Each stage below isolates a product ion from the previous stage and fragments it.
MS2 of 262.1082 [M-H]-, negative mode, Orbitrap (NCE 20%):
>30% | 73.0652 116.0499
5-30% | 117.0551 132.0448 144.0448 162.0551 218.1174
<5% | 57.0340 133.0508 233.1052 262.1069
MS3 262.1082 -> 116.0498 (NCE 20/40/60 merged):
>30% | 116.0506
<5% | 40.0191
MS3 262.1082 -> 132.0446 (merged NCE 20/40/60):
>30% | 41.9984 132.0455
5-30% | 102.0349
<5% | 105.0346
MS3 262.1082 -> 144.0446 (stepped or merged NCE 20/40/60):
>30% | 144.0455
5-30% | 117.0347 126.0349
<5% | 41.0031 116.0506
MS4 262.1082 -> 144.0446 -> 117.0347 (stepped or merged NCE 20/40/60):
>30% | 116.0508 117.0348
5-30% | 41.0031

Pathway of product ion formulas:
C14H16NO4- -(C6H10O4)-> C8H6N-
C14H16NO4- -(C6H10O3)-> C8H6NO-
C14H16NO4- -(C5H10O3)-> C9H6NO- -(CHN)-> C8H5O-
Molecular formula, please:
C14H17NO4
Tentative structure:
CC(C)(C)OC(=O)N1Cc2ccccc2C1C(=O)O
